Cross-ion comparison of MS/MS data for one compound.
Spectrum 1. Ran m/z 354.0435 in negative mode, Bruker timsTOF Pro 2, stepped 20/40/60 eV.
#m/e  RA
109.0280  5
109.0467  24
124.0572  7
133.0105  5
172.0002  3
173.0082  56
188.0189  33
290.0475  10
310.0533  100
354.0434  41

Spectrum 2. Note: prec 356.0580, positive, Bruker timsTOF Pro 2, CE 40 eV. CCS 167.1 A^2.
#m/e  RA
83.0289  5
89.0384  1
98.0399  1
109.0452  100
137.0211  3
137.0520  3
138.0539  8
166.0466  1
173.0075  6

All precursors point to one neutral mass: 355.0508 from 354.0435 as [M-H]-, 355.0507 from 356.0580 as [M+H]+.
What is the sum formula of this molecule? C13H13F4NO4S
For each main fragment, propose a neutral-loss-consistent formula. from the [M+H]+ precursor, 137.0211 C5H4F3O+, 109.0452 C7H6F+
Enter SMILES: Cc1cc(F)cc(S(=O)(=O)N2CC(C(=O)O)C(C(F)(F)F)C2)c1
Exam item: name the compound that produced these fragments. (3S,4S)-1-(3-fluoro-5-methylbenzenesulfonyl)-4-(trifluoromethyl)pyrrolidine-3-carboxylic acid
